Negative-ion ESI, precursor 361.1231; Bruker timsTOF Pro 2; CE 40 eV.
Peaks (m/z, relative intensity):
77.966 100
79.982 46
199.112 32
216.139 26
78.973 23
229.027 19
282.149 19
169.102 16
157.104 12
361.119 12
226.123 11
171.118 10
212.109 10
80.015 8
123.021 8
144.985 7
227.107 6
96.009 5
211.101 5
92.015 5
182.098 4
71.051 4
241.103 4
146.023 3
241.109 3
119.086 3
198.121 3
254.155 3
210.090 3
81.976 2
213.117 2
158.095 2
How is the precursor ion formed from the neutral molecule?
[M-H]-
Precursor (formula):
C18H21N2O4S-
Composition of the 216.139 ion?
C14H18NO-
Provide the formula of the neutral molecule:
C18H22N2O4S
Sum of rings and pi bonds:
9
What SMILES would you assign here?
CC(C)c1ccc(CN(C(=O)c2coc(S(N)(=O)=O)c2)C2CC2)cc1
